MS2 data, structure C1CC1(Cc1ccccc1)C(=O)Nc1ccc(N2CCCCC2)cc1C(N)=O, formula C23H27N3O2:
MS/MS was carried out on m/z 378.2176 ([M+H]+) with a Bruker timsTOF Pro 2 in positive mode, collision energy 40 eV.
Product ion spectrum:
Peak m/z | RelativeIntensity
91.0549 | 275
117.0703 | 89
129.0704 | 70
131.0862 | 759
146.0718 | 251
159.0808 | 361
160.1126 | 261
202.1345 | 211
204.1025 | 99
241.0974 | 71
246.1237 | 86
270.1370 | 142
305.1289 | 205
322.1561 | 191
361.1923 | 510
378.2179 | 999
CCS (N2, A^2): 202.8
